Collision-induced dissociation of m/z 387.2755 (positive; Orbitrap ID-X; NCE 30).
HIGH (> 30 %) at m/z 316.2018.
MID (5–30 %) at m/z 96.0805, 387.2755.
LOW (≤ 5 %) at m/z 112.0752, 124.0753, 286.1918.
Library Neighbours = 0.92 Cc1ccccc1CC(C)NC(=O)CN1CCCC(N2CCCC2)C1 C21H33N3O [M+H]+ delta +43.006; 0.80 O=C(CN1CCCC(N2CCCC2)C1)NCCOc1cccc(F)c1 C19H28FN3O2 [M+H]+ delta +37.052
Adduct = [M+H]+
Neutral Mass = 386.2682
Formula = C22H34N4O2
Fragments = 316.2018 C18H26N3O2+, 124.0753 C7H10NO+, 96.0805 C6H10N+
Smiles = CCN(CC)C(=O)c1cccc(NC(=O)CN2CCCC(N3CCCC3)C2)c1
